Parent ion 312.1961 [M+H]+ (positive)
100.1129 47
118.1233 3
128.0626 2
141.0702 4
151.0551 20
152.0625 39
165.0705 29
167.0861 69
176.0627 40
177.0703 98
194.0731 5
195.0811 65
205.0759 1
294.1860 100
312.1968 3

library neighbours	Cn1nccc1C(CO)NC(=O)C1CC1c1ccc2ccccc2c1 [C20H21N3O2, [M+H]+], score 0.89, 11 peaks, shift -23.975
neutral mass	311.1885
formula	C20H25NO2
fragments	294.1860 C20H24NO+; 195.0811 C14H11O+; 177.0703 C14H9+; 167.0861 C13H11+; 100.1129 C6H14N+
name	N-ethyl-N-(2-hydroxy-2-methylpropyl)-2-(naphthalen-1-yl)cyclopropane-1-carboxamide
smiles	CCN(CC(C)(C)O)C(=O)C1CC1c1cccc2ccccc12
instrument	Bruker timsTOF Pro 2
collision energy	20/40/60 eV combined
ccs	176.8
